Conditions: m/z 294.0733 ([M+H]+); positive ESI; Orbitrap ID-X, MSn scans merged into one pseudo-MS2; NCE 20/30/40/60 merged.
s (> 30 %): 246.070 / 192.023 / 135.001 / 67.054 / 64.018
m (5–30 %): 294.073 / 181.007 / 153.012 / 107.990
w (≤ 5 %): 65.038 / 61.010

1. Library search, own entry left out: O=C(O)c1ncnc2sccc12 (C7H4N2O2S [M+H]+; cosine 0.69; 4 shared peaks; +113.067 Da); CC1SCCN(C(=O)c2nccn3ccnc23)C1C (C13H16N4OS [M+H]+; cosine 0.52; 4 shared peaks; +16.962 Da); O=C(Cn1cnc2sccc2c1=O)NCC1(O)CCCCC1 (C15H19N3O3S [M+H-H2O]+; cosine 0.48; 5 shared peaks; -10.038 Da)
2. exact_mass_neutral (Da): 293.0657
3. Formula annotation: C13H15N3OS2
4. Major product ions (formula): 246.070 C12H12N3OS+, 192.023 C8H6N3OS+, 135.001 C6H3N2S+, 67.054 C5H7+, 65.038 C5H5+, 64.018 C4H2N+, 61.010 C2H5S+
5. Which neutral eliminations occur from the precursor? CH4S (methanethiol) to 246.070
6. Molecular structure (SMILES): CSCC1CCCN1C(=O)c1ncnc2sccc12
